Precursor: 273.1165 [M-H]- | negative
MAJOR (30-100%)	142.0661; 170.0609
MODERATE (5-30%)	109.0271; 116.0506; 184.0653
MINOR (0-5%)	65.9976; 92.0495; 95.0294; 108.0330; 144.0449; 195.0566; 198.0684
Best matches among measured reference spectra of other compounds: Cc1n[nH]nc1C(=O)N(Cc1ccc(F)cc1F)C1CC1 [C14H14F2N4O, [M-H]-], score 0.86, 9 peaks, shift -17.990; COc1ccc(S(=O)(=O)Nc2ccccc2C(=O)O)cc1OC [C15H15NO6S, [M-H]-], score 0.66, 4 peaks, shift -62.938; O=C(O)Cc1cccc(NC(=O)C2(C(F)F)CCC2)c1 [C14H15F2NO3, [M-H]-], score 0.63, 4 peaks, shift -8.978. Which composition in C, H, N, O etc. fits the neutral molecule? C14H15FN4O. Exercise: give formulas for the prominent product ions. 170.0609 C11H8NO-, 142.0661 C10H8N-, 116.0506 C8H6N-, 109.0271 C4H3N3O-, 95.0294 C6H4F-. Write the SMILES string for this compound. c1(CN(C(=O)c2n[nH]nc2C)C2CC2)ccccc1F. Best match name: N-cyclopropyl-N-[(2-fluorophenyl)methyl]-5-methyl-2H-1,2,3-triazole-4-carboxamide. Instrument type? Bruker timsTOF Pro 2. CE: 40 eV. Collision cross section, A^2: 165.0.
